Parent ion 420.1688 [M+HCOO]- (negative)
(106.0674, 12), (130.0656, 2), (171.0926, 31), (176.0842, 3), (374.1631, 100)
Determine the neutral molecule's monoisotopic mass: 375.1695. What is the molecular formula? C21H21N5O2. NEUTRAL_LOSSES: CH2O2 (formic acid from the adduct) to 374.1631. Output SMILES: Cc1cccc(-n2ncc(C(=O)Nc3cccc(N4CCNC4=O)c3)c2C)c1. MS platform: Bruker timsTOF Pro 2. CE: 20/40/60 eV combined. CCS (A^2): 208.4.
